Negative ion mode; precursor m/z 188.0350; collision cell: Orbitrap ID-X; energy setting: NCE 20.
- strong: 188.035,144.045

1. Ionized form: [M-H]-
2. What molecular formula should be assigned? C10H7NO3
3. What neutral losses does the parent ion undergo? CO2 (carbon dioxide) to 144.045
4. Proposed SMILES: O=C(O)c1ccc2cccnc2c1O
